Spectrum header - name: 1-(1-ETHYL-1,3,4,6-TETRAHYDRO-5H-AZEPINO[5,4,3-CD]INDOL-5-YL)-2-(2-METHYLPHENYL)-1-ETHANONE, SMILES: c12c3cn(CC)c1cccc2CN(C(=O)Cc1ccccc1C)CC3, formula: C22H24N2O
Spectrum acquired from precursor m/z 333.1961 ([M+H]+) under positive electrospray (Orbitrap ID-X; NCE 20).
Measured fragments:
84.0804 ... 3 | 105.0696 ... 2 <C8H9+> | 172.1117 ... 16 <C12H14N+> | 184.1116 ... 10 <C13H14N+> | 201.1381 ... 61 <C13H17N2+> |
333.1956 ... 100 <C22H25N2O+>
